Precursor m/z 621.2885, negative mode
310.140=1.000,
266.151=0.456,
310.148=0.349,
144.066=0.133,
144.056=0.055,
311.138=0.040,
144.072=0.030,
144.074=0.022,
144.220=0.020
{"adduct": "[2M-H]-", "formula": "C14H21N3O5", "fragments": "310.140 C14H20N3O5-; 266.151 C13H20N3O3-; 144.066 C6H10NO3-", "rdbe": "6", "groups": "carboxylic acid; amide; morpholine; pyrazole", "smiles": "Cc1nn(C)c(C)c1OCC(=O)N1CCOCC1CC(=O)O", "name": "2-(4-{2-[(1,3,5-trimethyl-1H-pyrazol-4-yl)oxy]acetyl}morpholin-3-yl)acetic acid", "instrument": "Bruker timsTOF Pro 2", "collision_energy": "40 eV", "ccs": "238.6"}
